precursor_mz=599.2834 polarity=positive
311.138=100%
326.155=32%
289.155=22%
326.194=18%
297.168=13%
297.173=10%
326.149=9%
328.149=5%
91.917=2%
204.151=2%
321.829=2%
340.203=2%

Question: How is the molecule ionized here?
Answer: [2M+Na]+
Question: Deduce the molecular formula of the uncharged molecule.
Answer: C16H20N2O3
Question: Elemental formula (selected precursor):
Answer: C32H40N4NaO6+
Question: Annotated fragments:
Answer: 311.138 C16H20N2NaO3+
Question: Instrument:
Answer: Bruker timsTOF Pro 2
Question: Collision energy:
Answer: 20 eV
Question: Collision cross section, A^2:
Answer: 240.8
